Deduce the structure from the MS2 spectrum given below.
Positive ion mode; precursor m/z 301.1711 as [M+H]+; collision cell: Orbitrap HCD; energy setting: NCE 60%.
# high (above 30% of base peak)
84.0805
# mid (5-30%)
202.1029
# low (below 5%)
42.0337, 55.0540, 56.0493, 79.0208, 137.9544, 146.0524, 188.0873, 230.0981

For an [M+H]+ ion, the uncharged species has mass 301.1711 - 1.0073 = 300.1638 Da.
9 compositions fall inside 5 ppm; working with C18H21FN2O (+0.1 ppm; RDBE 9).
So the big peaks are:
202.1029 C13H13FN+, loss of C5H9NO
84.0805 C5H10N+, loss of C13H12FNO
42.0337 C2H4N+, loss of C16H18FNO
Candidate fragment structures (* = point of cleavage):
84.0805 *CN1CCCC1
Final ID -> Cc1cc(C(=O)CN2CCCC2)c(C)n1-c1ccc(F)cc1 | C18H21FN2O
State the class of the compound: Organoheterocyclic compounds > Pyrroles > Substituted pyrroles
